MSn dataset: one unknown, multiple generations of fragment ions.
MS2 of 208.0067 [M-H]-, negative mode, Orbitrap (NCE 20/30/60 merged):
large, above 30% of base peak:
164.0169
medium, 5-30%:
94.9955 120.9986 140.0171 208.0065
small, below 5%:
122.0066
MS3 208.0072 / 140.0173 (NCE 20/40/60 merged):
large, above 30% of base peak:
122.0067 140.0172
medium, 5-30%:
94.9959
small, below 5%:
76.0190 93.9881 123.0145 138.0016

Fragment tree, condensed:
C9H6NO3S-, minus C3O2 gives C6H6NOS-
Composition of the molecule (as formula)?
C9H7NO3S
SMILES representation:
O=C1CSc2ccc(C(=O)O)cc2N1
